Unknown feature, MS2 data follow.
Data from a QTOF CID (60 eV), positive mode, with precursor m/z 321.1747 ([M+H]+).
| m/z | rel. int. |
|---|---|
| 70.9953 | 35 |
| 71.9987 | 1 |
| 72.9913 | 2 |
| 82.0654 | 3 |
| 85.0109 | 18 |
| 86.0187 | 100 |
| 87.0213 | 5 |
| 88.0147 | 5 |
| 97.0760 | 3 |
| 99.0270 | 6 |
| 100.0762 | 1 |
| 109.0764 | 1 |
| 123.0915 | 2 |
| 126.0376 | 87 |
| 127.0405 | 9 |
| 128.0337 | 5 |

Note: [M+H]+ assumed; M = 321.1747 - 1.0073 = 320.1674 Da.
Of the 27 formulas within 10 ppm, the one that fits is C16H24N4OS (+1.1 ppm, RDBE 7).
Fragment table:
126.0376 C6H8NS+, loss of C10H17N3O
97.0760 C5H9N2+, loss of C11H16N2OS
Observed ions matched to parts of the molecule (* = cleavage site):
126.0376 *Cc1nc(C)c(C)s1
97.0760 *c1c(C)nn(*)c1C
Correct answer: Cc1nc(Cn2nc(C)c(C3COCCN3C)c2C)sc1C with formula C16H24N4OS
